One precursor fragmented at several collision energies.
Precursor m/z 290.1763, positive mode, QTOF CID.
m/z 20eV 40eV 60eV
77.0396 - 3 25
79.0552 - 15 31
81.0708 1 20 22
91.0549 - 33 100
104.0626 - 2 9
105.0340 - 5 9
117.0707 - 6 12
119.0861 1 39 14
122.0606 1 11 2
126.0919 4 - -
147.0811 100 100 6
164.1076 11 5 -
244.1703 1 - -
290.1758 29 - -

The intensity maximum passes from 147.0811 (C10H11O+) at low energy to 91.0549 (C7H7+) at high energy.
1. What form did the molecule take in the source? [M+H]+
2. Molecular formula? C17H23NO3
3. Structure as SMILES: CC(C)c1cccc(C(=O)NC2CCC(C(=O)O)CC2)c1
4. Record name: 4-[3-(propan-2-yl)benzamido]cyclohexane-1-carboxylic acid
